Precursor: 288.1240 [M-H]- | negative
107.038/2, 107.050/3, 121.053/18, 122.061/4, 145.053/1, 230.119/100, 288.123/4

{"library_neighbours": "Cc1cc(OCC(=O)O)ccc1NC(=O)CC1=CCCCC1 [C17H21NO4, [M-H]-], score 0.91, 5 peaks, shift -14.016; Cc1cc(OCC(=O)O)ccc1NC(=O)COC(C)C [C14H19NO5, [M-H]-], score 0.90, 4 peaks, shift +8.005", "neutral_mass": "289.1314", "candidate_formulas": "C14H21F2NOS (+0.3 ppm), C16H19NO4 (-0.5 ppm), C17H20FNS (+4.2 ppm), C13H20FNO5 (-4.4 ppm); 22 CHNOPSFCl formulas within 10 ppm", "formula": "C16H19NO4", "fragments": "230.119 C14H16NO2-, 122.061 C7H8NO-, 107.050 C7H7O-", "rdbe": "8", "smiles": "N(C(=O)CC1C=CCC1)c1ccc(OCC(=O)O)cc1C", "instrument": "Bruker timsTOF Pro 2", "collision_energy": "stepped 20/40/60 eV", "ccs": "196.7"}
